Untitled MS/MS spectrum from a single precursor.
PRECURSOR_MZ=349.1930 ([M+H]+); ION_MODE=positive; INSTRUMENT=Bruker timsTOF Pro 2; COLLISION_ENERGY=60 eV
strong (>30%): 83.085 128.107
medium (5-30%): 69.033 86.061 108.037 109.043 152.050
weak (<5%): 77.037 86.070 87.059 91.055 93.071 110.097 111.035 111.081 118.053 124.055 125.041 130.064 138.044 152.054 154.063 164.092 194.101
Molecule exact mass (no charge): 348.1849
Ion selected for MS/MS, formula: C19H26FN2O3+
Fragment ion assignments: 128.107 C7H14NO+; 108.037 C7H5F+; 86.061 C4H8NO+; 83.085 C6H11+; 69.033 C4H5O+
m/z 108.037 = C7H5F+
Single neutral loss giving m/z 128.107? C12H12FNO2
Which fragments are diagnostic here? 77.037 = phenyl
Predicted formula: C19H25FN2O3
Ring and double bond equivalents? 8
Which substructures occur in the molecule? amide; benzene ring; aryl fluoride
Deduced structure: CC(CC(=O)N1CCOc2ccc(F)cc21)NC(=O)C1CCCCC1
